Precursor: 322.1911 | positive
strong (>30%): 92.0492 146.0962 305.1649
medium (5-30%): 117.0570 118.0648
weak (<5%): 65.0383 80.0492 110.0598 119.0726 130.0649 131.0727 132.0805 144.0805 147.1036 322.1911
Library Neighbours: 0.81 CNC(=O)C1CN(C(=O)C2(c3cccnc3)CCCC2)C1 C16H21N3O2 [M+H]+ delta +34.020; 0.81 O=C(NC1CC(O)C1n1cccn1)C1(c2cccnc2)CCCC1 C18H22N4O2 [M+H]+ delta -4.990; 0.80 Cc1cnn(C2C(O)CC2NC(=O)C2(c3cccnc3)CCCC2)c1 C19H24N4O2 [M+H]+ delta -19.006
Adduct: [M+H]+
Neutral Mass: 321.1841
Formula: C20H23N3O
Fragments: 305.1649 C20H21N2O+; 146.0962 C10H12N+; 144.0805 C10H10N+; 131.0727 C9H9N+; 118.0648 C8H8N+; 117.0570 C8H7N+; 92.0492 C6H6N+
Smiles: NC1c2ccccc2CC1NC(=O)C1(c2cccnc2)CCCC1
Instrument: Orbitrap ID-X
Collision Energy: NCE 15/20/60 merged
